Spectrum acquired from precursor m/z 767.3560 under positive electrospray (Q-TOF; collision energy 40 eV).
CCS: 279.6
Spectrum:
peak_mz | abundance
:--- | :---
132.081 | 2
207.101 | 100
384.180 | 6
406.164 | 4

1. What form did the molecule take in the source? [2M+H]+
2. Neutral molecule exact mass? 383.1733
3. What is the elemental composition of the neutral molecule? C22H25NO5
4. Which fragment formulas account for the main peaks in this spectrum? 384.180 C22H26NO5+; 207.101 C12H15O3+
5. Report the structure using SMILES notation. COc1cc(C(=O)NC2(C(=O)O)Cc3ccccc3C2)ccc1OCC(C)C
